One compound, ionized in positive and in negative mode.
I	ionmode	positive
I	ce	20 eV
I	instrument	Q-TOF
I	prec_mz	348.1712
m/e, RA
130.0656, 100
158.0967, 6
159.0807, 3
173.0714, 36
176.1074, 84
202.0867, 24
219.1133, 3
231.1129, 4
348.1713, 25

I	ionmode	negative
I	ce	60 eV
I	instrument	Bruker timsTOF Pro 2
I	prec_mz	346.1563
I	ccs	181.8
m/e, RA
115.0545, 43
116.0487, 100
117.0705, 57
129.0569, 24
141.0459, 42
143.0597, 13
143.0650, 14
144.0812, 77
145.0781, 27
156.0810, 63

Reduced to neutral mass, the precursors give 347.1639 from 348.1712 as [M+H]+, 347.1636 from 346.1563 as [M-H]-.
{"formula": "C21H21N3O2", "fragments": "from the [M-H]- precursor, 156.0810 C11H10N-, 144.0812 C10H10N-, 117.0705 C9H9-, 116.0487 C8H6N-, 115.0545 C9H7-", "smiles": "O=C(NCc1cccc2cc[nH]c12)N1CCC2(C1)OCc1ccccc12", "name": "N-[(1H-indol-7-yl)methyl]-3H-spiro[2-benzofuran-1,3'-pyrrolidine]-1'-carboxamide"}
